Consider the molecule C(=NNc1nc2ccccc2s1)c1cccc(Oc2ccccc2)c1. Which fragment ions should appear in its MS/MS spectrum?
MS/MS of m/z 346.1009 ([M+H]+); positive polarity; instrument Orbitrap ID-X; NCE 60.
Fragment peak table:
65.039 / 4; 105.045 / 24
108.003 / 6; 111.044 / 6
122.006 / 10; 123.014 / 12
149.017 / 100; 150.025 / 74
151.032 / 5; 153.070 / 15
171.081 / 8; 198.091 / 21
